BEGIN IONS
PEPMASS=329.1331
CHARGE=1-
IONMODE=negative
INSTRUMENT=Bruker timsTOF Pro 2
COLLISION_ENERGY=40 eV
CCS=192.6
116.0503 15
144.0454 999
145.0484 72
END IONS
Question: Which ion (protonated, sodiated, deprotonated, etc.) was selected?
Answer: [M-H]-
Question: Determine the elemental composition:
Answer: C18H22N2O2S
Question: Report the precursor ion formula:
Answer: C18H21N2O2S-
Question: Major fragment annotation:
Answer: 144.0454 C9H6NO-
Question: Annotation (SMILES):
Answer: CCSC1CCCC(NC(=O)c2cc3ccccc3c(=O)[nH]2)C1
